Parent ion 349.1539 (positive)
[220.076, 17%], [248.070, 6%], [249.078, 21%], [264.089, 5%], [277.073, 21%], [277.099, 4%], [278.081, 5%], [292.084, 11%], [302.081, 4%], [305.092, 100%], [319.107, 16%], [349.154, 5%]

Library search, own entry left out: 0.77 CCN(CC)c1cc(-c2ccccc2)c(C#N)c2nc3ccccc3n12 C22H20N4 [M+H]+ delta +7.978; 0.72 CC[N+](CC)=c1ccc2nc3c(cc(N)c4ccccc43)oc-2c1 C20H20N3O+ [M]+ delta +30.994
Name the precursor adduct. [M+H]+
Which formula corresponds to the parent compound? C21H20N2O3
Best-matching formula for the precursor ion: C21H21N2O3+
Fragment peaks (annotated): 319.107 C19H15N2O3+; 305.092 C18H13N2O3+; 277.073 C17H11NO3+; 249.078 C16H11NO2+; 220.076 C15H10NO+
Annotated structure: CCN(CC)c1cc2oc(=O)c(-c3nc4ccccc4o3)cc2cc1C
Known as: EMI56
MS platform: Orbitrap ID-X
Collision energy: 60% (normalized)
